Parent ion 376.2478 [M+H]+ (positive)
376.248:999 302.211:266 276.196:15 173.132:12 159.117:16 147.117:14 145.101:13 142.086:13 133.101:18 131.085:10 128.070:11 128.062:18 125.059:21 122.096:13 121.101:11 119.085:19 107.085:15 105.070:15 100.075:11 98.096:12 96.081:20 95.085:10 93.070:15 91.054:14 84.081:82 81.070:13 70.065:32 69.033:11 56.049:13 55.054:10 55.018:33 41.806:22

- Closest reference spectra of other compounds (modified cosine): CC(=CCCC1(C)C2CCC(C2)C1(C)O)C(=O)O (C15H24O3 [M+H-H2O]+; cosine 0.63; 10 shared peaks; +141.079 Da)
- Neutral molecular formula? C22H33NO4
- Main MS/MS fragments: 302.211 C19H28NO2+, 84.081 C5H10N+, 70.065 C4H8N+, 55.018 C3H3O+
- Class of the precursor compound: Alkaloids and derivatives > Stemona alkaloids
- What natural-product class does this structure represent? Alkaloids / Ornithine alkaloids
- Propose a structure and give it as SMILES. CCC1C2CCCCN3C(C4CC(C)C(=O)O4)CC(C4C(C)C(=O)OC14)C23
- Most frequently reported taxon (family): Stemonaceae
- Instrument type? Orbitrap ID-X, MSn scans merged into one pseudo-MS2
- Which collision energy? NCE 20/40/60 merged
